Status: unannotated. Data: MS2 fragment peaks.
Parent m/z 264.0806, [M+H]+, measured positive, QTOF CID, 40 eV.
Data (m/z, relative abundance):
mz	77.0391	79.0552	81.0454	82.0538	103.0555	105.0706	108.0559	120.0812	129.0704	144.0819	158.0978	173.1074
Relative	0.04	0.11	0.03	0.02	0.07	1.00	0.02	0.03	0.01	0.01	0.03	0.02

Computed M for [M+H]+: 264.0806 - 1.0073 = 263.0733
Mass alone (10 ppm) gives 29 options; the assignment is C12H13N3O2S, error +1.8 ppm, RDBE 8.
Interpretation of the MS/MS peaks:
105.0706 C8H9+, loss of C4H5N3O2S
103.0555 C8H7+, loss of C4H7N3O2S
79.0552 C6H7+, loss of C6H7N3O2S
77.0391 C6H5+, loss of C6H9N3O2S; phenyl
Likely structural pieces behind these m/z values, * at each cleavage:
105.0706 *Cc1cccc(C)c1
103.0555 *Cc1cccc(C)c1
79.0552 *c1cccc(*)c1
77.0391 *c1cccc(*)c1
Record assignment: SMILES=Cc1cccc(CS(=O)(=O)Nc2cnccn2)c1; formula=C12H13N3O2S
